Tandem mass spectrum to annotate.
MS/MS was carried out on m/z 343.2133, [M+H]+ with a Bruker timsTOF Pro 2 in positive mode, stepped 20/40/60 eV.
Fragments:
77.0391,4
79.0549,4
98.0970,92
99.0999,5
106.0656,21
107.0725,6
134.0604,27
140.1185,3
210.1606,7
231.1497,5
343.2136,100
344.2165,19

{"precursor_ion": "C19H27N4O2+", "fragments": "134.0604 C8H8NO+; 106.0656 C7H8N+; 98.0970 C6H12N+", "formula": "C19H26N4O2", "rdbe": "9", "groups": "amide; pyridine", "smiles": "Cc1ccc(CC(=O)N2CCCCCC2c2noc(C(C)C)n2)cn1"}
